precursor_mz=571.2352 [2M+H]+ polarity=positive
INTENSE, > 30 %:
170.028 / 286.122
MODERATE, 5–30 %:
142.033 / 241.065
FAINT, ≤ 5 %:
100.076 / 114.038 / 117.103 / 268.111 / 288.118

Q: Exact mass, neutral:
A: 285.1147
Q: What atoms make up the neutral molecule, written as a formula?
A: C12H19N3O3S
Q: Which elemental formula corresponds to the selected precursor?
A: C24H39N6O6S2+
Q: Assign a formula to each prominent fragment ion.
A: 286.122 C12H20N3O3S+, 170.028 C7H8NO2S+, 142.033 C6H8NOS+, 117.103 C5H13N2O+, 114.038 C5H8NS+
Q: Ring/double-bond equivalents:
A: 5
Q: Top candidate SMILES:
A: Cc1sc(=O)n(CC(=O)NCCC(=O)N(C)C)c1C
Q: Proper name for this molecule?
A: 3-[2-(4,5-dimethyl-2-oxo-2,3-dihydro-1,3-thiazol-3-yl)acetamido]-N,N-dimethylpropanamide
Q: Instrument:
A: Bruker timsTOF Pro 2
Q: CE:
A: stepped 20/40/60 eV
Q: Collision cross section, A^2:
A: 224.0
